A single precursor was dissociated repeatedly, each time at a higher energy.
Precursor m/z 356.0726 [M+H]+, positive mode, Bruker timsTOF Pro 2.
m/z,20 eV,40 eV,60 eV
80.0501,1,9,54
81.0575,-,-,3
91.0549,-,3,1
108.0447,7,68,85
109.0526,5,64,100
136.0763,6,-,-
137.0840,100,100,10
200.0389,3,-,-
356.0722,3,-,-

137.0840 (C8H11NO+) rules the low-energy spectrum, and 109.0526 (C6H7NO+) rules the high-energy one.
FORMULA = C16H18ClNO4S
SMILES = CCOc1ccccc1NS(=O)(=O)c1cc(Cl)ccc1OCC
